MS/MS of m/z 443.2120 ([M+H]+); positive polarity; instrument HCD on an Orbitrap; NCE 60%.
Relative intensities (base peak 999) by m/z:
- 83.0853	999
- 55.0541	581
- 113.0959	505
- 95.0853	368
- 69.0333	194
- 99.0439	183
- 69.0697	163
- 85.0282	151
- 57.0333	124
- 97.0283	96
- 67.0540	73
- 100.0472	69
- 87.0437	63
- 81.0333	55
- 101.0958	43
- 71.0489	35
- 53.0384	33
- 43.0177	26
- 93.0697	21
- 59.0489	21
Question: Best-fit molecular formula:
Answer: C18H34O12
Question: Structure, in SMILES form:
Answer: CC(C)C(O)(CO)CCOC1OC(COC2OCC(O)(CO)C2O)C(O)C(O)C1O
